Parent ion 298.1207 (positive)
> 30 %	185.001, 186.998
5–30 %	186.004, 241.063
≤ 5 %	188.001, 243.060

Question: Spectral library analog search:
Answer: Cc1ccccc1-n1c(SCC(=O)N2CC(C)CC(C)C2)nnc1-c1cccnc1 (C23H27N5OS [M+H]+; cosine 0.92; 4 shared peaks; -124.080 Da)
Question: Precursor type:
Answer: [M+H]+
Question: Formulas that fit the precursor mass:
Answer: C15H20ClNO3 (+0.8 ppm), C14H20NO4P (+1.4 ppm), C11H13F2N7O (-5.2 ppm); 32 CHNOPSFCl formulas within 10 ppm
Question: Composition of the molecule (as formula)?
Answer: C15H20ClNO3
Question: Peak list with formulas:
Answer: 241.063 C12H14ClO3+, 185.001 C8H6ClO3+
Question: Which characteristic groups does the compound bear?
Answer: amide, methoxy, benzene ring, aryl chloride
Question: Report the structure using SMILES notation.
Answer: COc1cc(C(=O)NC2CC2)cc(Cl)c1OCC(C)C
Question: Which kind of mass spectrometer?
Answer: Bruker timsTOF Pro 2
Question: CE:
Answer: 20 eV
Question: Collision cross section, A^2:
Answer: 175.1
